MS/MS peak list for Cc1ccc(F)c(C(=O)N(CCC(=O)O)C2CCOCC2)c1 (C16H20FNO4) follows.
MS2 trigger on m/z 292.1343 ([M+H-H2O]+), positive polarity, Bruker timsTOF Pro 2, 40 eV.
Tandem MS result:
intense: 137.0402 [C8H6FO+]
moderate: 83.0490 [C5H7O+], 109.0443 [C7H6F+]
faint: 83.0284, 138.0379
